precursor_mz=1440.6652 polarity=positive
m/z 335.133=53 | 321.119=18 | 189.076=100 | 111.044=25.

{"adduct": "[M+NH4]+", "formula": "C66H102O33", "precursor_ion": "C66H106NO33+", "fragments": "189.076 C8H13O5+", "np_class": "Terpenoids; Triterpenoids; Oleanane triterpenoids", "groups": "carboxylic acid; ester; aldehyde; alcohol; glycoside", "smiles": "CC(=O)OC1C(C)OC(OC(=O)C23CCC(C)(C)CC2C2=CCC4C5(C)CCC(OC6OC(C(=O)O)C(O)C(O)C6OC6OC(CO)C(O)C(O)C6O)C(C)(C=O)C5CCC4(C)C2(C)CC3O)C(OC2OC(C)C(OC3OCC(O)C(O)C3O)C(O)C2O)C1OC1OC(CO)C(O)C1O", "main_genus": "Gypsophila", "instrument": "Orbitrap ID-X", "collision_energy": "NCE 15%"}
